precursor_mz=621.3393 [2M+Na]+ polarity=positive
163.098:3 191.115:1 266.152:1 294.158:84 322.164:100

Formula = C16H21N5O
Groups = amide; benzene ring
Smiles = CN(C(=O)Cn1nnc(-c2ccccc2)n1)C1CCCCC1
Instrument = Bruker timsTOF Pro 2
Collision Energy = 20/40/60 eV combined
Ccs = 253.7
